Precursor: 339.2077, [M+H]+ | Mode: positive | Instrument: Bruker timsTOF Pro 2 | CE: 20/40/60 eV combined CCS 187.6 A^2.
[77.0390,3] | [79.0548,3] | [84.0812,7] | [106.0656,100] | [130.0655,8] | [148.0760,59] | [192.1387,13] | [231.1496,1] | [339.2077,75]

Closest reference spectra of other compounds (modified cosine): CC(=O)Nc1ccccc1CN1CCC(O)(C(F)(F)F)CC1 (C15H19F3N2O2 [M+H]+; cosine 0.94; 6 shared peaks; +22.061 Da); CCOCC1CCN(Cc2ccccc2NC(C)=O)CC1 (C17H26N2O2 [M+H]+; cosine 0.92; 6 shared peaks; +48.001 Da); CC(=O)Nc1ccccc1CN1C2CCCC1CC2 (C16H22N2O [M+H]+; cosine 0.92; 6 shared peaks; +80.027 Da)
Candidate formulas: C20H31ClO2 (-2.5 ppm), C21H26N2O2 (+2.9 ppm), C13H31ClN6S (-4.5 ppm), C18H27F5 (-8.5 ppm), C15H31ClN2O4 (+9.4 ppm); 29 CHNOPSFCl formulas within 10 ppm
Molecular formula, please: C21H26N2O2
Any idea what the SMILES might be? CC(=O)Nc1ccccc1CN1CCC(Oc2ccc(C)cc2)CC1
